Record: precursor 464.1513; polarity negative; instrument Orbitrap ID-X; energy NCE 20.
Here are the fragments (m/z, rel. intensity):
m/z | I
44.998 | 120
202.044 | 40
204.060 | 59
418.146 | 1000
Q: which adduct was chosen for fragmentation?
[M+HCOO]-
Formula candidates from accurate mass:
C25H22FNO4 (-0.5 ppm), C21H21N7OS (+0.6 ppm), C10H23F6N7O2S (-1.7 ppm), C12H21F4N7O5 (-2.2 ppm); 72 CHNOPSFCl formulas within 5 ppm
Which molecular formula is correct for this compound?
C21H21N7OS
Annotate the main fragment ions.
418.146 C21H20N7OS-; 204.060 C10H10N3S-; 202.044 C10H8N3S-
Which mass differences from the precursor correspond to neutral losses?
CH2O2 (formic acid from the adduct) to 418.146
Rings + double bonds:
15
Compound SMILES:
O=C(NCc1cccc(Cn2cncn2)c1)C1CCCN1c1ncnc2sccc12
